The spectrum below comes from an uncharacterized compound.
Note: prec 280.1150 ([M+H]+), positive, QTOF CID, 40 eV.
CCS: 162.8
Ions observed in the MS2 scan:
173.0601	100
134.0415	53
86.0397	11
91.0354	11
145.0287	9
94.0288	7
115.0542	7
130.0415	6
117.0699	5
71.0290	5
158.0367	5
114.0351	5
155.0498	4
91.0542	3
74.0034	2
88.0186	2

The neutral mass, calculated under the [M+H]+ assumption, is 280.1150 - 1.0073 = 279.1077 Da.
Elemental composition C15H15F2NO2 (+2.3 ppm, RDBE 8), picked from 22 formulas within 10 ppm.
Taking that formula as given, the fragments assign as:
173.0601 C11H9O2+, loss of C4H7F2N
145.0287 C9H5O2+, loss of C6H11F2N
134.0415 C5H6F2NO+, loss of C10H10O
115.0542 C9H7+, loss of C6H9F2NO2
94.0288 C5H4NO+, loss of C10H12F2O
91.0354 C4H5F2+, loss of C11H11NO2
86.0397 C4H5FN+, loss of C11H11FO2
Q: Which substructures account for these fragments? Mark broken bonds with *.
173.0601 *C(=O)c1coc2ccc(CC)cc12
145.0287 *C(=O)c1coc2ccc(*)cc12
134.0415 *C(=O)N1CC(F)C(F)C1
91.0354 *CC(F)C(F)C*
Verdict: CCc1ccc2occ(C(=O)N3CC(F)C(F)C3)c2c1 (formula C15H15F2NO2).
